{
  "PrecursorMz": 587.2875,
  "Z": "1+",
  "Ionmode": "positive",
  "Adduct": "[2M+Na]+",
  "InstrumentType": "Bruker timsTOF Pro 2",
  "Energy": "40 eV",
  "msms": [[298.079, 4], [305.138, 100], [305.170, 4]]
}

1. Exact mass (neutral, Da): 282.1481
2. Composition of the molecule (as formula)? C16H18N4O
3. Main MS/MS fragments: 305.138 C16H18N4NaO+
